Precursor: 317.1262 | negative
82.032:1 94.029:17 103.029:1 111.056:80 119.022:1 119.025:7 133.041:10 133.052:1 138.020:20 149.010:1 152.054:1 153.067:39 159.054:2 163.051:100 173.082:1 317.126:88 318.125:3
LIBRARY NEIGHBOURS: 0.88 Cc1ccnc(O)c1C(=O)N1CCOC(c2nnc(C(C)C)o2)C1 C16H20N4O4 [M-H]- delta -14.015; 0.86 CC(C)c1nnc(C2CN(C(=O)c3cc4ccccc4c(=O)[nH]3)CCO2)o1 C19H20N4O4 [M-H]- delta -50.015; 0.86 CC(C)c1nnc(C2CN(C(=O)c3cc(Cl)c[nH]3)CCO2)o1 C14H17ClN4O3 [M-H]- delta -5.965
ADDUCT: [M-H]-
CANDIDATE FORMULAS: C12H19FN4O5 (-1.5 ppm), C15H18N4O4 (+2.1 ppm), C13H20F2N4OS (+2.8 ppm), C13H15FN8O (-5.7 ppm); 43 CHNOPSFCl formulas within 10 ppm
FORMULA: C15H18N4O4
FRAGMENTS: 163.051 C8H7N2O2-, 153.067 C7H9N2O2-, 133.041 C7H5N2O-, 119.025 C6H3N2O-, 111.056 C5H7N2O-, 94.029 C5H4NO-
RDBE: 9
SMILES: CC(C)c1nnc(C2CN(C(=O)c3ncccc3O)CCO2)o1
INSTRUMENT: Bruker timsTOF Pro 2
COLLISION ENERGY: stepped 20/40/60 eV
CCS: 172.6
